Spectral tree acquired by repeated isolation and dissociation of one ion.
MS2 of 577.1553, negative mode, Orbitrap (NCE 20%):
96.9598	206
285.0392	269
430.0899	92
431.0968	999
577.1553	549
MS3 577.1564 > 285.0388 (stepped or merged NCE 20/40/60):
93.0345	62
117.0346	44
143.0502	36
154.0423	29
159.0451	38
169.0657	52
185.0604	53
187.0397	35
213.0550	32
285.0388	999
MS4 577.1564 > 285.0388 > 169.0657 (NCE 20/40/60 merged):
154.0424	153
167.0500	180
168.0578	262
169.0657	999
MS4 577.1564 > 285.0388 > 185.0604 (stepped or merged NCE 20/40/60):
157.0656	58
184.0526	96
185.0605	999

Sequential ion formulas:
C27H29O14- -(C12H20O8)-> C15H9O6-
adduct	[M-H]-
formula	C27H30O14
name	Kaempferitrin
smiles	C1(C)OC(Oc2c(-c3ccc(O)cc3)oc3cc(OC4OC(C)C(O)C(O)C4O)cc(O)c3c2=O)C(O)C(O)C1O
reported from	Arabidopsis thaliana, Chenopodiastrum murale and others
